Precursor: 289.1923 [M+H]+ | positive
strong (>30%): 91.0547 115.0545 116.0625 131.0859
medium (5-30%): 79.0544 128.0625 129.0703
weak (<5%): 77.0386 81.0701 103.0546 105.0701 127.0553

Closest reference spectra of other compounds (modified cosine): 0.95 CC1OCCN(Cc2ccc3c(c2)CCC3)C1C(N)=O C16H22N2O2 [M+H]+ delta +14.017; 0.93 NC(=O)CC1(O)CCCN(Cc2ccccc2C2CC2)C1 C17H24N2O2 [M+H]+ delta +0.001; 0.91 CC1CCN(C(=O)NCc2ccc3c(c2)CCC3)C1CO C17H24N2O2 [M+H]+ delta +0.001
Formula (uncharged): C17H24N2O2
Interpreted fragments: 131.0859 C10H11+; 129.0703 C10H9+; 116.0625 C9H8+; 115.0545 C9H7+; 91.0547 C7H7+
The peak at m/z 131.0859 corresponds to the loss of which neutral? C7H14N2O2
Telltale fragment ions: 91.0547 = benzyl/tropylium
What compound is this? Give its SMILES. N(C(=O)NC1CCc2c(C)cccc21)C(C)(CO)C1CC1
Proposed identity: 3-(2-cyclopropyl-1-hydroxypropan-2-yl)-1-(4-methyl-2,3-dihydro-1H-inden-1-yl)urea
MS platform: Bruker timsTOF Pro 2
CE: 60 eV
